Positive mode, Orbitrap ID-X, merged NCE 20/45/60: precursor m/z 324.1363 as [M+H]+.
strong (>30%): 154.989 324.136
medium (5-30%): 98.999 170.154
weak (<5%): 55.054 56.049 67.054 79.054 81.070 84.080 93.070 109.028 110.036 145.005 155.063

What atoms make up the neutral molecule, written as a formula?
C17H22ClNO3
Tentative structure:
O=C(c1ccc(O)c(Cl)c1)N1CCC(C2CCOCC2)CC1
